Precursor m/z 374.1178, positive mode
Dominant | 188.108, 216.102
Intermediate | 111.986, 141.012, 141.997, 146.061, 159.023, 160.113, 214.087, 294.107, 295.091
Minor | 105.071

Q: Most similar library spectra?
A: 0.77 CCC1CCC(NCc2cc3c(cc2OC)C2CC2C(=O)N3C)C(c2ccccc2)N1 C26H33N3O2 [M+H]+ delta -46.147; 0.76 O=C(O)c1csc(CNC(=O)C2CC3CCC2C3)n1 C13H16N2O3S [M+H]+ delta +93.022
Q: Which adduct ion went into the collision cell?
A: [M+H]+
Q: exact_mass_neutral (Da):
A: 373.1096
Q: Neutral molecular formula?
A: C18H19N3O4S
Q: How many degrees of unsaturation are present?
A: 11
Q: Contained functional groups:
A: carboxylic acid; amide; lactam; benzene ring; thiazole
Q: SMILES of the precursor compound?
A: Cc1ccc(N2CCC(C(=O)NCc3nc(C(=O)O)cs3)C2=O)cc1C
Q: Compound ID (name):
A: 2-({[1-(3,4-dimethylphenyl)-2-oxopyrrolidin-3-yl]formamido}methyl)-1,3-thiazole-4-carboxylic acid
Q: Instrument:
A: Bruker timsTOF Pro 2
Q: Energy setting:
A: 40 eV
Q: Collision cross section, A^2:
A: 186.2
